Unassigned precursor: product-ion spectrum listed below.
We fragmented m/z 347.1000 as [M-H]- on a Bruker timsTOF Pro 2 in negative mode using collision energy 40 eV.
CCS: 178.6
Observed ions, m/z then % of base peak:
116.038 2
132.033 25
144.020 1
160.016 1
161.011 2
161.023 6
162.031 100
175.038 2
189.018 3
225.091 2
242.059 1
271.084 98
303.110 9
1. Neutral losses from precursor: CO2 (carbon dioxide) to 303.110
2. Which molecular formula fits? C15H16N4O6
3. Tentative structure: COCC1(C(=O)O)CCN(C(=O)c2n[nH]c3ccc([N+](=O)[O-])cc23)C1
4. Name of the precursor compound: 3-(methoxymethyl)-1-(5-nitro-1H-indazole-3-carbonyl)pyrrolidine-3-carboxylic acid
